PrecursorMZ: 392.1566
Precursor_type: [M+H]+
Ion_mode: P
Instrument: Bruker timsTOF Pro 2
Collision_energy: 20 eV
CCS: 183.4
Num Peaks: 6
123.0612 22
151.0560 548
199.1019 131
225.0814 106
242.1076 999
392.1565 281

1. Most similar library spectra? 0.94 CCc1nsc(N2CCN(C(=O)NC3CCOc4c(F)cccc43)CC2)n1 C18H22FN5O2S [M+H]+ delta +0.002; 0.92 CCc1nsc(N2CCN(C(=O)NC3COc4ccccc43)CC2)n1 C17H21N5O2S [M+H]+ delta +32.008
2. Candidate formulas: C17H29NO5S2 (+1.6 ppm), C14H25ClF3N3O4 (+1.9 ppm), C20H20F3N3O2 (-3.7 ppm), C18H22FN5O2S (+3.8 ppm); 109 CHNOPSFCl formulas within 10 ppm
3. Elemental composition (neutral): C18H22FN5O2S
4. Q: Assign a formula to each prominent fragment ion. 151.0560 C9H8FO+
5. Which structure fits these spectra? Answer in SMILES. Cc1nsc(N2CCCN(C(=O)NC3CCOc4c(F)cccc43)CC2)n1
